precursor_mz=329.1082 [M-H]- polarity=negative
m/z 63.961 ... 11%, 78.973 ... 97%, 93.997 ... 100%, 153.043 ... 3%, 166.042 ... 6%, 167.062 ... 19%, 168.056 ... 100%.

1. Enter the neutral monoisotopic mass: 330.1150
2. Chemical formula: C16H18N4O2S
3. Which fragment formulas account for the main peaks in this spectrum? 168.056 C10H6N3-, 93.997 CH4NO2S-, 78.973 HNO2S-
4. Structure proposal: CS(=O)(=O)NC1CCCN(c2c(C#N)cnc3ccccc23)C1
5. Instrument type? Bruker timsTOF Pro 2
6. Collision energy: 60 eV
7. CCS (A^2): 173.8
